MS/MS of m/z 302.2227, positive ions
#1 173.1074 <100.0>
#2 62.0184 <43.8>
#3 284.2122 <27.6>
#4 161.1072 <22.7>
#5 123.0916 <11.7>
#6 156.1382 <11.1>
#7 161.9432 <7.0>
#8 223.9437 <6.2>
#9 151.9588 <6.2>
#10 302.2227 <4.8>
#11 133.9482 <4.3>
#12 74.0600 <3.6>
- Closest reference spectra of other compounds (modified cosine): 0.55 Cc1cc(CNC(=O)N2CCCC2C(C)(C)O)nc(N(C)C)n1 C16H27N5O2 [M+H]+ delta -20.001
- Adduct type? [M+H]+
- Molecular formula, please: C18H27N3O
- Assign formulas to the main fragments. 284.2122 C18H26N3+, 173.1074 C11H13N2+, 161.1072 C10H13N2+
- Report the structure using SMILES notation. C1CCCCC1(O)CNCc1nc2ccccc2n1CCC
- MS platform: Orbitrap ID-X
- CE: NCE 30
